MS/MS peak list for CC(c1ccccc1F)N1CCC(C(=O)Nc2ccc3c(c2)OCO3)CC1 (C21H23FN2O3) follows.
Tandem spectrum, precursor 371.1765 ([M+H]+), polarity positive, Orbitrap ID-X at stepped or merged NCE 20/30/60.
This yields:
55.0540;3.3,56.0492;6.1,84.0804;30.3,94.0647;5.7
95.0487;4.3,103.0538;54.7,112.0754;100.0,123.0601;67.9
234.1289;13.1,249.1234;22.3,371.1762;81.1
